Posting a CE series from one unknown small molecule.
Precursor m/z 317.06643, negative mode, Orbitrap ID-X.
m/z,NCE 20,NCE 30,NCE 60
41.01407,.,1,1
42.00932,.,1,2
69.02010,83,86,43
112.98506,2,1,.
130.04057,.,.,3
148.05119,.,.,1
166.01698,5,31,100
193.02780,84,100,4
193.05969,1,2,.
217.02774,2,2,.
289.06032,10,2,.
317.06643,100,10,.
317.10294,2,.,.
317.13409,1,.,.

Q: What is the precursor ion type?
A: [M-H]-
Q: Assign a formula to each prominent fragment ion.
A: 193.02780 C8H6ClN4-; 69.02010 CHN4-
Q: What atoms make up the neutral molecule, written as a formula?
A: C12H11ClN8O
Q: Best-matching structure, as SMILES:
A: O=C(CCn1cnnn1)Nc1cc(Cl)ccc1-n1cncn1
